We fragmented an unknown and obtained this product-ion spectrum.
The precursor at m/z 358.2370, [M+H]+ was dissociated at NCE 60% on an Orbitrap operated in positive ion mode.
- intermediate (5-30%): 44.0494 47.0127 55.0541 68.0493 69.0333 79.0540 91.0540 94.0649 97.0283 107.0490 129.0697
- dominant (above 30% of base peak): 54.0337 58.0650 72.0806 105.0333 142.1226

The [M+H]+ assignment implies a neutral mass of 358.2370 - 1.0073 = 357.2297 Da.
There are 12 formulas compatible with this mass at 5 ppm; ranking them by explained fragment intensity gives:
C22H31NO3 -1.9 ppm, 100%
C16H32N5O2P +1.0 ppm, 97%
C15H28FN7O2 +2.4 ppm, 97%
C15H31N7OS -3.8 ppm, 91%
C20H30F3NO +5.0 ppm, 91%
Going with C22H31NO3 here - most fragments fit it, -1.9 ppm off, RDBE 8.
Can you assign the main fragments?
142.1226 C8H16NO+, loss of C14H16O2
107.0490 C7H7O+, loss of C15H25NO2
105.0333 C7H5O+, loss of C15H27NO2
79.0540 C6H7+, loss of C16H25NO3
72.0806 C4H10N+, loss of C18H22O3
58.0650 C3H8N+, loss of C19H24O3
54.0337 C3H4N+, loss of C19H28O3
Annotation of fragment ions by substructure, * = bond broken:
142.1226 *OCC#CCN(CC)CC
107.0490 *C(*)(O)c1ccccc1
105.0333 *C(*)(O)c1ccccc1
79.0540 *c1ccccc1
The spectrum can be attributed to oxybutynin, C22H31NO3, CCN(CC)CC#CCOC(=O)C(O)(c1ccccc1)C1CCCCC1.
